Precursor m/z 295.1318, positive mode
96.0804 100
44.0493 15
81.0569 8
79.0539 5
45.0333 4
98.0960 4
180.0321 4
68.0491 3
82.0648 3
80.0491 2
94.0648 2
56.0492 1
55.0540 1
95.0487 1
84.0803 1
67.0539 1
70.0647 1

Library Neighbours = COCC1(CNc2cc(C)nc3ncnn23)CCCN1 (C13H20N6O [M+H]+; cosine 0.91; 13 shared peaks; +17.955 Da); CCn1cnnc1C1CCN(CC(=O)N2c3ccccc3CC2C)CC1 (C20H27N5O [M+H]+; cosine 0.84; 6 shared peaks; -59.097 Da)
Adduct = [M+H]+
Neutral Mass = 294.1247
Candidate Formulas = C14H19ClN4O (-0.7 ppm), C12H15FN6O2 (+1.6 ppm), C17H17F3O (+4.7 ppm); 19 CHNOPSFCl formulas within 5 ppm
Formula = C14H19ClN4O
Fragments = 180.0321 C8H7ClN3+; 98.0960 C6H12N+; 96.0804 C6H10N+; 81.0569 C5H7N+; 79.0539 C6H7+; 45.0333 C2H5O+; 44.0493 C2H6N+
Smiles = c1(C)nc(NCC2(COC)CCCN2)c(Cl)cc1C#N
Name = 5-chloro-6-({[2-(methoxymethyl)pyrrolidin-2-yl]methyl}amino)-2-methylpyridine-3-carbonitrile
Instrument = Orbitrap ID-X
Collision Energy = NCE 60
